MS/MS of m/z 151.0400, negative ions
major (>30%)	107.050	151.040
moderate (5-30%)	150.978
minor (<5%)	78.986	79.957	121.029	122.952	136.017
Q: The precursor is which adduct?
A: [M-H]-
Q: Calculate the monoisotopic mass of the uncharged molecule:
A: 152.0473
Q: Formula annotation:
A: C8H8O3
Q: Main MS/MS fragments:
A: 107.050 C7H7O-
Q: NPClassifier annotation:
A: Shikimates and Phenylpropanoids / Phenylpropanoids (C6-C3) / Cinnamic acids and derivatives
Q: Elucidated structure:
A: O=C(O)C(O)c1ccccc1
Q: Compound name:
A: mandelic acid
Q: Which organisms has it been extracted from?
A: Pisolithus tinctorius, Pisolithus arhizus, Prunus zippeliana, Prunus persica, among others
Q: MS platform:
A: Orbitrap ID-X
Q: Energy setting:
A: NCE 15%
